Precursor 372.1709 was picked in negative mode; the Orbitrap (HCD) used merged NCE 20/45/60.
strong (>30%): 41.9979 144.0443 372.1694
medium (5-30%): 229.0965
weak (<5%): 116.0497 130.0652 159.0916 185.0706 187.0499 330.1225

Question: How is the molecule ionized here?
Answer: [M-H]-
Question: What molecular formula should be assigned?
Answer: C23H23N3O2
Question: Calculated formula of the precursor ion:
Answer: C23H22N3O2-
Question: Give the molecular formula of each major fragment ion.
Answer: 229.0965 C13H13N2O2-, 144.0443 C9H6NO-, 41.9979 CNO-
Question: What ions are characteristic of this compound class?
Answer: 41.9979 = cyanate
Question: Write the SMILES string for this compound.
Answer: CC(C)n1cc(C(=O)NCCc2c[nH]c3ccccc23)c2ccccc2c1=O
